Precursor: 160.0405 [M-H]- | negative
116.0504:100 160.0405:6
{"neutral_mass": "161.0477", "formula": "C9H7NO2", "fragments": "116.0504 C8H6N-", "class": "Indoles and derivatives / Indolecarboxylic acids and derivatives", "np_class": "Alkaloids / Tryptophan alkaloids / Simple indole alkaloids", "smiles": "c12ccccc1cc(C(=O)O)[nH]2", "name": "Indole-2-carboxylic acid", "instrument": "Orbitrap ID-X", "collision_energy": "20% (normalized)"}
